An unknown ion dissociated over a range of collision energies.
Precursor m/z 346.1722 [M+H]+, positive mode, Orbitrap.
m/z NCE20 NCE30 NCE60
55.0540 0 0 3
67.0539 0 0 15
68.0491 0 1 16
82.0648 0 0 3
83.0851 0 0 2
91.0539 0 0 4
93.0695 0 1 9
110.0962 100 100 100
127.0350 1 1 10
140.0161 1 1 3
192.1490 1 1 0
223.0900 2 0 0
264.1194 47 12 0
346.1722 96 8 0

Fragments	264.1194 C15H16F2NO+; 127.0350 C7H5F2+; 110.0962 C7H12N+; 68.0491 C4H6N+; 67.0539 C5H7+
Formula	C19H21F2N3O
Smiles	c1nn(C2CC3CCC(C2)N3C(=O)Cc2ccc(F)cc2F)cc1C
